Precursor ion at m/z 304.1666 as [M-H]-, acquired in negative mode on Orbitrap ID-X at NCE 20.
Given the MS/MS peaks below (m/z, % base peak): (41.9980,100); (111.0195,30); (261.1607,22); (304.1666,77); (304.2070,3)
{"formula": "C16H23N3O3", "diagnostic_ions": "41.9980 = cyanate", "smiles": "O=C(NCCn1ccc(=O)[nH]c1=O)C1CC1C1CCCCC1"}
